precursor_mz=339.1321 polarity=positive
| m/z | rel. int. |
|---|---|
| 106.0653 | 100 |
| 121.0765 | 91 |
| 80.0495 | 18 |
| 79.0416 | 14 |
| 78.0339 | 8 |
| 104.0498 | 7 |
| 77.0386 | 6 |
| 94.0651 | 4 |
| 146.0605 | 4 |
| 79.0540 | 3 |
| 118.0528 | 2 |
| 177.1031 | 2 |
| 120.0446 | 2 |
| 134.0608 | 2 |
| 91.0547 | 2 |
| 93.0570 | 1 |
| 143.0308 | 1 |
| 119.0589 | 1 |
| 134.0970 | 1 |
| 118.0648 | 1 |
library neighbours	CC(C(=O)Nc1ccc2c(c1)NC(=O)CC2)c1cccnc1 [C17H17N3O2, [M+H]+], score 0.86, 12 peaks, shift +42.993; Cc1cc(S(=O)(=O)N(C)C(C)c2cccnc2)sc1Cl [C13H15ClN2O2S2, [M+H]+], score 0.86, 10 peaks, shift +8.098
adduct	[M+H]+
neutral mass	338.1242
candidate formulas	C17H17F3N2O2 (+1.8 ppm), C20H14N6 (-9.4 ppm), C15H25F2O2PS (-9.7 ppm); 70 CHNOPSFCl formulas within 10 ppm
formula	C17H17F3N2O2
fragments	121.0765 C7H9N2+, 106.0653 C7H8N+, 80.0495 C5H6N+, 79.0416 C5H5N+, 78.0339 C5H4N+
smiles	CC(Oc1ccccc1C(F)(F)F)C(=O)NC(C)c1cccnc1
instrument	Bruker timsTOF Pro 2
collision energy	60 eV
ccs	175.6
